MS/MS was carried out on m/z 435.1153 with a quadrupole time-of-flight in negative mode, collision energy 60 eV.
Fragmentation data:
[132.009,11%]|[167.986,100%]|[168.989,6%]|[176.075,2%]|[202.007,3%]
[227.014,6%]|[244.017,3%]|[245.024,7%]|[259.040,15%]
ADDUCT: [M-H]-
FORMULA: C21H25ClN2O4S
SMILES: COc1ccc(Cl)cc1NC(=O)c1cccc(S(=O)(=O)N(C)C2CCCCC2)c1
